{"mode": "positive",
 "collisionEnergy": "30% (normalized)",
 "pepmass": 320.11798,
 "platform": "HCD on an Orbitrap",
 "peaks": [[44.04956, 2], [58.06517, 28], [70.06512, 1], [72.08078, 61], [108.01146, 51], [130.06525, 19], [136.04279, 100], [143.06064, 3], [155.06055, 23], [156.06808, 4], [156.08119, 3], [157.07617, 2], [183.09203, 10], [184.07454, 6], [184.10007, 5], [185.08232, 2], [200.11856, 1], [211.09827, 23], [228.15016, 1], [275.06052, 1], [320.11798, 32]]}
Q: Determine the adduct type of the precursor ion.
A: [M+H]+
Q: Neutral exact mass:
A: 319.1103
Q: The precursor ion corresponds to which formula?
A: C14H18N5O2S+
Q: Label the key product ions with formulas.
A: 211.09827 C12H11N4+, 136.04279 C4H10NO2S+, 108.01146 C2H6NO2S+
Q: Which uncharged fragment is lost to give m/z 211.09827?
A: C2H7NO2S
Q: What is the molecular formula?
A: C14H17N5O2S
Q: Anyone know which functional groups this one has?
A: sulfonamide; benzene ring; indole
Q: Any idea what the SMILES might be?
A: CN(C)S(=O)(=O)CCn1cc(-c2ccc3[nH]ccc3c2)nn1
